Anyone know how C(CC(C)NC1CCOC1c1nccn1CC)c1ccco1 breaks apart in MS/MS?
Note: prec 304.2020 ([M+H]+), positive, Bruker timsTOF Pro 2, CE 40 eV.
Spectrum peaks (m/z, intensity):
81.0340,100 (C5H5O+)
84.0813,21 (C5H10N+)
93.0702,5 (C7H9+)
95.0861,8 (C7H11+)
97.0763,10 (C5H9N2+)
109.0765,76 (C6H9N2+)
111.0919,12 (C6H11N2+)
121.0763,5 (C7H9N2+)
127.0870,27 (C6H11N2O+)
135.0919,7 (C8H11N2+)
137.0713,39 (C7H9N2O+)
137.1077,42 (C8H13N2+)
149.1083,10 (C9H13N2+)
152.1183,13 (C8H14N3+)
164.1183,29 (C9H14N3+)
165.1028,45 (C9H13N2O+)
176.1084,6 (C11H14NO+)
178.1231,15 (C11H16NO+)
